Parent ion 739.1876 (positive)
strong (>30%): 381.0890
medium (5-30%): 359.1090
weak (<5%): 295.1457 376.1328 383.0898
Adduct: [2M+Na]+
Formula: C18H18N2O4S
Instrument: Bruker timsTOF Pro 2
Collision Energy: 20 eV
Ccs: 255.0
